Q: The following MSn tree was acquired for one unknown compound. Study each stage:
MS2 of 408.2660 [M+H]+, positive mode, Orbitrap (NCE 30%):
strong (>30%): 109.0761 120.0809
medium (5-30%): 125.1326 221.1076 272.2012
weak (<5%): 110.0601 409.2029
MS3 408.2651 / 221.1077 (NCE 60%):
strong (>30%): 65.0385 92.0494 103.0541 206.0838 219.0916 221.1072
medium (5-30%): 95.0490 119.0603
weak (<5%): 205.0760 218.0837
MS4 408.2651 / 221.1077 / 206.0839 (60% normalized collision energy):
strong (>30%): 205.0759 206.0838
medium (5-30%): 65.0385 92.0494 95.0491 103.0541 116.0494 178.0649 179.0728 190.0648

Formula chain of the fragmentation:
C25H34N3O2+, minus C10H21NO2 gives C15H13N2+, minus CH3 gives C14H10N2+
FORMULA	C25H33N3O2
SMILES	CC(C)C1CCC(C(=O)NC(Cc2ccccc2)C(=O)NCc2ccccn2)CC1
